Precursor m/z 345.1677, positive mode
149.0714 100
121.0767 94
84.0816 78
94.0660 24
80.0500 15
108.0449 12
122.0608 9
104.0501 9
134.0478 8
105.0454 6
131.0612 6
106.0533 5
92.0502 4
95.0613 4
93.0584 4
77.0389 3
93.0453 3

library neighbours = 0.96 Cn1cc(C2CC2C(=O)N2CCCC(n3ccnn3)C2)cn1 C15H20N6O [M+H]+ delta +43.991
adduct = [M+H]+
neutral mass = 344.1597
formula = C16H20N6O3
precursor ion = C16H21N6O3+
fragments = 149.0714 C8H9N2O+; 121.0767 C7H9N2+; 94.0660 C6H8N+; 84.0816 C5H10N+; 80.0500 C5H6N+
diagnostic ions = 84.0816 = tetrahydropyridinium (piperidine type)
groups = carboxylic acid; amide; piperidine; pyrazole
smiles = Cn1cc(C2CC2C(=O)N2CCCC(n3cc(C(=O)O)nn3)C2)cn1
instrument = Bruker timsTOF Pro 2
collision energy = 40 eV
ccs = 178.8
